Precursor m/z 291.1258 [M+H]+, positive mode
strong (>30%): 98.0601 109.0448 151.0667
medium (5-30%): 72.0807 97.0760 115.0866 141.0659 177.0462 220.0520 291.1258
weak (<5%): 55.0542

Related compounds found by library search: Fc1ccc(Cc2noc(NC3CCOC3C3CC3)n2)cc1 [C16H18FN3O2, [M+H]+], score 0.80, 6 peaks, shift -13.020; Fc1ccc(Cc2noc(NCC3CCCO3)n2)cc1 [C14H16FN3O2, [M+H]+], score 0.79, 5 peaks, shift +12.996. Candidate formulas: C16H19ClN2O (-0.2 ppm), C14H15FN4O2 (+2.1 ppm), C13H20ClFN2O2 (-4.2 ppm); 13 CHNOPSFCl formulas within 5 ppm. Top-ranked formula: C14H15FN4O2. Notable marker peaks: 109.0448 = fluorobenzyl. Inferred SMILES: O=C(Nc1nc(Cc2ccc(F)cc2)no1)N1CCCC1. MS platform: Orbitrap ID-X. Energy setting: NCE 15%.
